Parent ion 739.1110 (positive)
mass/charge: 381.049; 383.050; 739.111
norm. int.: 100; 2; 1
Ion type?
[2M+Na]+
Based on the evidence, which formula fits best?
C15H13F3N2O3S
MS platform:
Bruker timsTOF Pro 2
CE:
20 eV
CCS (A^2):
294.1
